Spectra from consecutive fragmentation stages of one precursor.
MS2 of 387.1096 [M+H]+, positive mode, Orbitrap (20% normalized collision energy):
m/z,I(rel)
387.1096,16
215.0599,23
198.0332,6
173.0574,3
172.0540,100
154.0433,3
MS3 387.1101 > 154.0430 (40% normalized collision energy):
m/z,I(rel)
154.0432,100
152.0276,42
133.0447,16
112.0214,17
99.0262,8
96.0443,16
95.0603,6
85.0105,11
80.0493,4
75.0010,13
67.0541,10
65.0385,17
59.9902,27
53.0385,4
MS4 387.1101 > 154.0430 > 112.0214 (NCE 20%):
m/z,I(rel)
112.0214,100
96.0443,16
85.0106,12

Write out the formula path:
C16H18F3N4O2S+ -(C10H10F3NO2)-> C6H8N3S+ -(CH2N2)-> C5H6NS+
1. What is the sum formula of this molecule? C16H17F3N4O2S
2. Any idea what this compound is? 3-[5-(oxolan-2-yl)-1,3,4-thiadiazol-2-yl]-1-{1-[3-(trifluoromethyl)phenyl]ethyl}urea
3. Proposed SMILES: s1c(NC(=O)NC(C)c2cccc(C(F)(F)F)c2)nnc1C1CCCO1
